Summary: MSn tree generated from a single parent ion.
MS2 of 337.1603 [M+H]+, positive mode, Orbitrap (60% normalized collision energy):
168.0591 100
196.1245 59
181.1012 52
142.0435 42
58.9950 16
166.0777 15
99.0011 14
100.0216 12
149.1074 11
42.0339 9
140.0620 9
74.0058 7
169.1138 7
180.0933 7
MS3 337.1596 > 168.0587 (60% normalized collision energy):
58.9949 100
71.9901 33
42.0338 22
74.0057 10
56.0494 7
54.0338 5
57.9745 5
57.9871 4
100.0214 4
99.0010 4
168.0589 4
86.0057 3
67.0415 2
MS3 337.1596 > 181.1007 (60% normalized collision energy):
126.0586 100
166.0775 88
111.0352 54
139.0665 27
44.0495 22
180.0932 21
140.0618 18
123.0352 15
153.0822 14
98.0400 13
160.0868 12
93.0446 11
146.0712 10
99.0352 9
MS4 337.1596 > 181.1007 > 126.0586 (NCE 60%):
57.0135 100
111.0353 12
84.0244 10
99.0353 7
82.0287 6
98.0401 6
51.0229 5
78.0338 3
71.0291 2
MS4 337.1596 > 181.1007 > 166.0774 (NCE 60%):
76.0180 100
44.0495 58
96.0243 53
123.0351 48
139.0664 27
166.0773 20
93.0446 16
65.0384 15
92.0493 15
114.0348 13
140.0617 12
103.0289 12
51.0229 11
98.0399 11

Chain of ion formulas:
C15H22FN6S+ -(C8H12FN3)-> C7H10N3S+
1. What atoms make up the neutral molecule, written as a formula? C15H21FN6S
2. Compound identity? 4-Tert-butyl-5-fluoro-6-(4-(5-methyl-1,3,4-thiadiazol-2-yl)piperazin-1-yl)pyrimidine
3. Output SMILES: Cc1nnc(N2CCN(c3ncnc(C(C)(C)C)c3F)CC2)s1
